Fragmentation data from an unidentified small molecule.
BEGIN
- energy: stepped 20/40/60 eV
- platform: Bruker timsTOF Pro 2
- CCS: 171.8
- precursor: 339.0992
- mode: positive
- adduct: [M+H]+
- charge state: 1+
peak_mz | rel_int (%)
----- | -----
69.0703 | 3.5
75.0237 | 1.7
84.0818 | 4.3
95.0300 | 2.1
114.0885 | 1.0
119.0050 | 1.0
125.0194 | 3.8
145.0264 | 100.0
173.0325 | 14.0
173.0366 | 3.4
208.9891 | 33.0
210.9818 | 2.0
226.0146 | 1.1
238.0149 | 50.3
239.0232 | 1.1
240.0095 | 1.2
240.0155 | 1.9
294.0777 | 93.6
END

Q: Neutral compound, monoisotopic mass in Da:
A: 338.0912
Q: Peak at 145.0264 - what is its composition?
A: C7H4F3+
Q: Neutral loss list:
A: CH3NO (formamide (or NH3 + CO)) to 294.0777
Q: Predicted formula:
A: C13H17F3N2O3S
Q: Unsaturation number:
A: 5
Q: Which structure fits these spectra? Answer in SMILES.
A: CCC(C)C(NS(=O)(=O)c1cccc(C(F)(F)F)c1)C(N)=O
